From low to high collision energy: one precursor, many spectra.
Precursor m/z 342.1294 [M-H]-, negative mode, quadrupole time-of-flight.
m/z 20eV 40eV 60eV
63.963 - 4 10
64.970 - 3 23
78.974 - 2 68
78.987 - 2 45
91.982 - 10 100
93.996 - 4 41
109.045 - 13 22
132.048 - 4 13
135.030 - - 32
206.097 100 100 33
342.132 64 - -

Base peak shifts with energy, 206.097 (C7H16N3O2S-) first, then 91.982 (CH2NO2S-) at the top of the ramp.
FORMULA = C15H22FN3O3S
SMILES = CS(=O)(=O)NCCN1CCN(C(=O)Cc2ccccc2F)CC1
